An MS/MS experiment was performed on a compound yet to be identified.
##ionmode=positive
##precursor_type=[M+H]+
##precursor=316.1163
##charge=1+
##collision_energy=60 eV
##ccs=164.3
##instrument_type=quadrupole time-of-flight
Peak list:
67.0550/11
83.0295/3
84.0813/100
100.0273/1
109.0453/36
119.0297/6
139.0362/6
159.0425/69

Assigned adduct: [M+H]+. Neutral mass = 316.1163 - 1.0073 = 315.1090 Da.
Of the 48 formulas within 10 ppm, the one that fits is C15H16F3NO3 (+2.5 ppm, RDBE 7).
Observed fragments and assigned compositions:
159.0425 C8H6F3+, loss of C7H11NO3
119.0297 C8H4F+, loss of C7H13F2NO3
109.0453 C7H6F+, loss of C8H11F2NO3
84.0813 C5H10N+, loss of C10H7F3O3
67.0550 C5H7+, loss of C10H10F3NO3
Annotation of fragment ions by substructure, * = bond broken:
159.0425 *Cc1cccc(C(F)(F)F)c1
84.0813 *NC1(*)CCCC1
67.0550 *C1(*)CCCC1
Formula C15H16F3NO3 - structure O=C(Cc1cccc(C(F)(F)F)c1)NC1(C(=O)O)CCCC1.
